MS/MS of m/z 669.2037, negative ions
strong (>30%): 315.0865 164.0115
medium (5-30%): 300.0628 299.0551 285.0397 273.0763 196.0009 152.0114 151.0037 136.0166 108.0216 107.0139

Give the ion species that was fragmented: [M+HCOO]-. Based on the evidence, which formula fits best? C29H36O15. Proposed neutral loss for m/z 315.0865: C13H22O11. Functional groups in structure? ketone, phenol, alcohol, methoxy, glycoside, benzene ring. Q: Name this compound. Hesperidin methylchalcone. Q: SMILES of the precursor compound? COc1ccc(C=CC(=O)c2c(O)cc(OC3OC(COC4OC(C)C(O)C(O)C4O)C(O)C(O)C3O)cc2OC)cc1O. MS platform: Orbitrap ID-X. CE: NCE 60%.
